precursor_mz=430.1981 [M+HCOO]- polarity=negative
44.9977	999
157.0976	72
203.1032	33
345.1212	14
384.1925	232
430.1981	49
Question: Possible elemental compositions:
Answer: C21H27N3O4 (-0.7 ppm), C15H28N7O3P (+2.0 ppm), C22H28FN3S (+2.9 ppm), C16H30F3N3O2S (-3.1 ppm), C12H26F3N9S (+3.9 ppm); 31 CHNOPSFCl formulas within 5 ppm
Question: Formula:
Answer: C21H27N3O4
Question: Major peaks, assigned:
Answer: 384.1925 C21H26N3O4-, 157.0976 C7H13N2O2-
Question: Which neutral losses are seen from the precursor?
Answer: CH2O2 (formic acid from the adduct) to 384.1925
Question: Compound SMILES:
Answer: CNC(=O)CC1CN(C(=O)NCCc2ccc(OC)c3ccccc23)CC1O
Question: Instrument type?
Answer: Orbitrap ID-X
Question: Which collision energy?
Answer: NCE 15
